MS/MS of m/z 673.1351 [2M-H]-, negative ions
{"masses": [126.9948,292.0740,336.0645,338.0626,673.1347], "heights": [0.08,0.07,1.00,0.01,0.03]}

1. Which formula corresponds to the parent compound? C16H16ClNO5
2. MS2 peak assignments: 336.0645 C16H15ClNO5-; 292.0740 C15H15ClNO3-; 126.9948 C6H4ClO-
3. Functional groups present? carboxylic acid; amide; benzene ring; furan; aryl chloride
4. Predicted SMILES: Cc1cc(C(=O)O)oc1C(=O)NCC(C)Oc1cccc(Cl)c1
5. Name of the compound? 5-{[2-(3-chlorophenoxy)propyl]carbamoyl}-4-methylfuran-2-carboxylic acid
6. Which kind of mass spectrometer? Bruker timsTOF Pro 2
7. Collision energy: 20 eV
8. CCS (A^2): 272.4
